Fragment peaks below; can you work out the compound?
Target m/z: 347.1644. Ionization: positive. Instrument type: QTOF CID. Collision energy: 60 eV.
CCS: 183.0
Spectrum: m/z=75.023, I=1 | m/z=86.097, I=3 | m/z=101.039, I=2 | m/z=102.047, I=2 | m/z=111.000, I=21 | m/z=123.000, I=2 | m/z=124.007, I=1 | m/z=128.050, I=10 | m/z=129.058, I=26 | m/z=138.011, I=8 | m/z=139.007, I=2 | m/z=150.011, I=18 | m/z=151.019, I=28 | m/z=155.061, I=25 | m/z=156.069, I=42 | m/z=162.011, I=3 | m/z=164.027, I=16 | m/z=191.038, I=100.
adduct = [M+H]+
formula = C18H23ClN4O
name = 4-{[1-(4-chlorophenyl)-1H-pyrazol-3-yl]methyl}-1-propyl-1,4-diazepan-2-one
smiles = CCCN1CCCN(Cc2ccn(-c3ccc(Cl)cc3)n2)CC1=O
